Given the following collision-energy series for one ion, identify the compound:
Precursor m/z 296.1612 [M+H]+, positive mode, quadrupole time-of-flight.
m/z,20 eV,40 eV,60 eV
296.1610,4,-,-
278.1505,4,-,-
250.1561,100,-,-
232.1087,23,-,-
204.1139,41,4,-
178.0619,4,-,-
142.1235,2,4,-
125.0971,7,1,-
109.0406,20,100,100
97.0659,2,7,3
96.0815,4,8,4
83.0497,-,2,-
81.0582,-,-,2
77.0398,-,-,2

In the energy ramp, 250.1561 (C13H20N3O2+) starts as the base peak and 109.0406 (C5H5N2O+) ends as it.
Question: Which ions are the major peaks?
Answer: 250.1561 C13H20N3O2+, 232.1087 C12H14N3O2+, 204.1139 C11H14N3O+, 109.0406 C5H5N2O+
Question: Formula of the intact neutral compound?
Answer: C14H21N3O4
Question: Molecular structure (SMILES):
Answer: CCOC1CC(NC(=O)c2cc(C)[nH]n2)(C(=O)O)C1(C)C
